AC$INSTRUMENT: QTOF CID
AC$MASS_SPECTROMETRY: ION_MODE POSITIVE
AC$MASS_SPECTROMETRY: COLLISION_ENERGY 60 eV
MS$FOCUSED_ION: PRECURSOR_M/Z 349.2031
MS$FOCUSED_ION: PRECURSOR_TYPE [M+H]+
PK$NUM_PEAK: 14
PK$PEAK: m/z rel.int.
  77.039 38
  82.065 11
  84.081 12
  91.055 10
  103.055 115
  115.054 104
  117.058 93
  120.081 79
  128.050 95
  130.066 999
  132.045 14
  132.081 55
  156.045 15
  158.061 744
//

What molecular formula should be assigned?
C21H24N4O
Annotated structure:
C1(CNCc2cc3ccccc3nc2O)CCN(C)C1c1cccnc1
